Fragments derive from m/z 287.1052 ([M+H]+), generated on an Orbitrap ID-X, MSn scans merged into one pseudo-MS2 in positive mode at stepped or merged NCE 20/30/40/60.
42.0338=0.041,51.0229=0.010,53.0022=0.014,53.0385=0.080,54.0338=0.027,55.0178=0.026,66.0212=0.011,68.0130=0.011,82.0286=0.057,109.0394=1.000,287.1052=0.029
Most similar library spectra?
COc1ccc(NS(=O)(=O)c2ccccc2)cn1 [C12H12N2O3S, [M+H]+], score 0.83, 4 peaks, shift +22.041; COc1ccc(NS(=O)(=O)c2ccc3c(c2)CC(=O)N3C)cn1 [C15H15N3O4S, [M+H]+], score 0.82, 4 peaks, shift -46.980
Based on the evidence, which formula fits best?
C13H11FN6O
Structure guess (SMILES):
Cn1cc(C(=O)Nc2n[nH]c(-c3ccccc3F)n2)cn1
